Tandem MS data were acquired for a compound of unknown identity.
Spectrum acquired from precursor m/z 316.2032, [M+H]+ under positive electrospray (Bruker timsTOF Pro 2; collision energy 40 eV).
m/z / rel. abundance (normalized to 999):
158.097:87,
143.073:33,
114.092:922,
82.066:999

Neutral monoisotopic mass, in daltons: 315.1947
What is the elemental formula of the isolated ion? C18H26N3O2+
Neutral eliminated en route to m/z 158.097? C7H14N2O2
Elemental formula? C18H25N3O2
How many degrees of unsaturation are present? 8
Substructures: amide; methoxy; tertiary amine; benzene ring; indole; pyrrolidine
SMILES: COC1CC(C(=O)NCCc2c[nH]c3cccc(C)c23)N(C)C1
